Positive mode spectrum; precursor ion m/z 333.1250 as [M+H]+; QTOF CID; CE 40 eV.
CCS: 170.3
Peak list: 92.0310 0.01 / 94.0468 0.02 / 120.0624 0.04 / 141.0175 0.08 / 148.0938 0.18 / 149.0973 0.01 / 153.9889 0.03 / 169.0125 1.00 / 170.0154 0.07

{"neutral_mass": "332.1170", "precursor_ion": "C15H20F3N2OS+", "formula": "C15H19F3N2OS", "rdbe": "6", "groups": "amide, tertiary amine, thioether, benzene ring, piperidine, aryl fluoride", "smiles": "CSc1cccc(F)c1C(=O)NC1CCN(CC(F)F)CC1"}
